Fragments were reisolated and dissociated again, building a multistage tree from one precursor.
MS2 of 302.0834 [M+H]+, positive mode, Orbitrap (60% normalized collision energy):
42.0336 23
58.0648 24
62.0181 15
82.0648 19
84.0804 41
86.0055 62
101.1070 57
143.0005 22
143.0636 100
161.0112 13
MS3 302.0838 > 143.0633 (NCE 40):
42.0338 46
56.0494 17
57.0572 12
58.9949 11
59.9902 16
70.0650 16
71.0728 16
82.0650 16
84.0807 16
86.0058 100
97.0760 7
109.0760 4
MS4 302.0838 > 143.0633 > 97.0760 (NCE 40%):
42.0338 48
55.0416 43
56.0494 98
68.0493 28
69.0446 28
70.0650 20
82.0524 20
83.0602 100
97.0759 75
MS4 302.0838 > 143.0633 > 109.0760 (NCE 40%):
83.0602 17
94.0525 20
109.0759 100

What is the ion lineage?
C11H17ClN5OS+ -(C5H6ClN3O)-> C6H11N2S+ -(CH2S)-> C5H9N2+
C11H17ClN5OS+ -(C5H6ClN3O)-> C6H11N2S+ -(H2S)-> C6H9N2+
{"formula": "C11H16ClN5OS", "smiles": "CN1CCN(C(=S)NC(=O)c2nn(C)cc2Cl)CC1"}
